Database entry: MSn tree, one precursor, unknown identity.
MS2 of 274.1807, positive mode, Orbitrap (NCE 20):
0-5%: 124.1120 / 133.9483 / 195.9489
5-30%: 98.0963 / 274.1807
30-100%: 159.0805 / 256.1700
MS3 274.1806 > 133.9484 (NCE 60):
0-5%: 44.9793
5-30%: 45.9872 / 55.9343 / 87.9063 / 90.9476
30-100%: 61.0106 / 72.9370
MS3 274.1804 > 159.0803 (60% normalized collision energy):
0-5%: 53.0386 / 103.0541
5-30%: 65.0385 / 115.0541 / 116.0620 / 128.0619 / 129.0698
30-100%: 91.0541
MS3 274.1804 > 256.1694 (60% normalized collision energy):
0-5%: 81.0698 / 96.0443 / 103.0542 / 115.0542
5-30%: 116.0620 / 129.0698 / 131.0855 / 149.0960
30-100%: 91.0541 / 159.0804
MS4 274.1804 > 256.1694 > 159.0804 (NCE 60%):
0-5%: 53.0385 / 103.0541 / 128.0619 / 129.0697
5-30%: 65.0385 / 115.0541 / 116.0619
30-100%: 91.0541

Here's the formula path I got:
C17H24NO2+ -(C6H13NO)-> C11H11O+
C17H24NO2+ -(H2O)-> C17H22NO+ -(C6H11N)-> C11H11O+
1. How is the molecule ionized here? [M+H]+
2. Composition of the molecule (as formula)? C17H23NO2
3. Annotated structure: CC1(O)CCCN(C(=O)c2ccc3c(c2)CCCC3)C1
